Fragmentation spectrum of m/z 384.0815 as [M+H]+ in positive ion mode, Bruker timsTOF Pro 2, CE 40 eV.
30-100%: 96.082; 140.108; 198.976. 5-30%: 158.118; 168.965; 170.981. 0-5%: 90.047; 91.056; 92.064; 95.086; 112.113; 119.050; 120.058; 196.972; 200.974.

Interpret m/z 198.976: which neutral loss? C9H15NO3. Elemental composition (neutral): C17H22BrNO4. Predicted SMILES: c1c(Br)ccc(OC)c1CC(=O)N1CCCC(CCC(=O)O)C1.
